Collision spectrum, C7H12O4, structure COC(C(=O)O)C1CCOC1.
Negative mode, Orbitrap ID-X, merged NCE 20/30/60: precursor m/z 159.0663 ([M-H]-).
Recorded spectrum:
mz,intensity,formula
97.029,24,C5H5O2-
109.029,4,C6H5O2-
129.056,2,C6H9O3-
159.066,100,C7H11O4-
